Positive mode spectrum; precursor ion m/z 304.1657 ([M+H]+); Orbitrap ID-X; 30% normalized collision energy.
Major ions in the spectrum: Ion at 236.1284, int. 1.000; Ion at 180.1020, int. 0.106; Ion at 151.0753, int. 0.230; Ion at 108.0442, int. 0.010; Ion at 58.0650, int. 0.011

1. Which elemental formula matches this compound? C16H21N3O3
2. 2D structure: COc1ccc(CC(=O)NCCCn2ccnc2)cc1OC
3. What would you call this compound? 2-(3,4-dimethoxyphenyl)-N-[3-(1H-imidazol-1-yl)propyl]acetamide
